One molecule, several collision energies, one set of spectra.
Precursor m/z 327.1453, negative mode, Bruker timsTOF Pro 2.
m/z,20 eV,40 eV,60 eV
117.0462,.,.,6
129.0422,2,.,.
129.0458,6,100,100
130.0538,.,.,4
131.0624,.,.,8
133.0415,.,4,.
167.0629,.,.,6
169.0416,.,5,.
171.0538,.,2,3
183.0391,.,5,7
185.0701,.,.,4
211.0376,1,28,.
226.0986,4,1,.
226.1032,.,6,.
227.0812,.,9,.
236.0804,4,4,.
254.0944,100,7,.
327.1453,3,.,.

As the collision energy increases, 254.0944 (C14H12N3O2-) gives way to 129.0458 (C8H5N2-) as the dominant ion.
Adduct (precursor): [M-H]-
Molecular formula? C17H20N4O3
Any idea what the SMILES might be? n1ccc2nccc(C(=O)N3CCCC(O)(CC(=O)NC)C3)c2c1
